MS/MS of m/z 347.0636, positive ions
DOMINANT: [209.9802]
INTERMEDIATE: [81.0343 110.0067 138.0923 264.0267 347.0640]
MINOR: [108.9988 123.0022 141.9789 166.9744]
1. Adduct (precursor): [M+H]+
2. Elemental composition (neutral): C15H14N4O2S2
3. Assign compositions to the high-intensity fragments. 209.9802 C7H4N3OS2+; 138.0923 C8H12NO+; 81.0343 C5H5O+
4. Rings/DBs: 11
5. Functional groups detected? urea, furan, thiophene
6. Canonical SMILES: c1(-c2nnc(NC(=O)N(Cc3ccoc3)C3CC3)s2)ccsc1
7. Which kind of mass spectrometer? Bruker timsTOF Pro 2
8. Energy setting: stepped 20/40/60 eV
9. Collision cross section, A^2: 181.0
